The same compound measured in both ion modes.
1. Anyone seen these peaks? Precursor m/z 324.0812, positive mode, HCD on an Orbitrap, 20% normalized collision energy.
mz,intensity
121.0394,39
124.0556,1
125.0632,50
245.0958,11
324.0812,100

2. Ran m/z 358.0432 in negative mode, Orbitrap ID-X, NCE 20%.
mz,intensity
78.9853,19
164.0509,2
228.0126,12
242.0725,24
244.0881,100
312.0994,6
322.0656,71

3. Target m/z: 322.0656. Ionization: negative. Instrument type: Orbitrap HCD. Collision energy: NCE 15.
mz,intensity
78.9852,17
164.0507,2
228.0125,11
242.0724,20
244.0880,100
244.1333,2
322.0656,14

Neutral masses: 323.0739 from 324.0812 as [M+H]+; 323.0738 from 358.0432 as [M+Cl]-; 323.0729 from 322.0656 as [M-H]-.
FORMULA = C14H14FN3O3S
FRAGMENTS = from the [M+H]+ precursor, 245.0958 C13H12FN3O+, 121.0394 C6H5N2O+
NAME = 2-[3-fluoro(methylsulfonyl)anilino]-N-(3-pyridinyl)acetamide
SMILES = C(=O)(CN(c1cccc(F)c1)S(C)(=O)=O)Nc1cccnc1
